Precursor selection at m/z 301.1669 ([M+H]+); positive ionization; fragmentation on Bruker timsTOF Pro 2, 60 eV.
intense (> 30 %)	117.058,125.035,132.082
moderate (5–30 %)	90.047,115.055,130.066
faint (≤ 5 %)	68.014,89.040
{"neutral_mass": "300.1586", "precursor_ion": "C16H21N4O2+", "fragments": "132.082 C9H10N+, 130.066 C9H8N+, 125.035 C5H5N2O2+, 117.058 C8H7N+, 115.055 C9H7+, 90.047 C7H6+, 89.040 C7H5+", "formula": "C16H20N4O2", "rdbe": "9", "groups": "amide, phenol, pyridine, pyrazole", "smiles": "CCN(C(=O)c1cc(O)n(C)n1)C1CCCc2cccnc21"}
